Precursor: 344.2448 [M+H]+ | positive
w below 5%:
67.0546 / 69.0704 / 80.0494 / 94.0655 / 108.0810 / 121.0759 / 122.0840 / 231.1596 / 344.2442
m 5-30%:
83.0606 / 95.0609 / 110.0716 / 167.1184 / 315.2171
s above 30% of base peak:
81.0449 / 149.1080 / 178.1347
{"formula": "C19H29N5O", "fragments": "178.1347 C10H16N3+, 149.1080 C9H13N2+, 81.0449 C4H5N2+", "smiles": "Cn1cc(C2OCCCC2CNCc2ccnn2C2CCCC2)cn1", "name": "[(1-cyclopentyl-1H-pyrazol-5-yl)methyl]({[(2R,3S)-2-(1-methyl-1H-pyrazol-4-yl)oxan-3-yl]methyl})amine", "instrument": "Bruker timsTOF Pro 2", "collision_energy": "20/40/60 eV combined", "ccs": "184.7"}
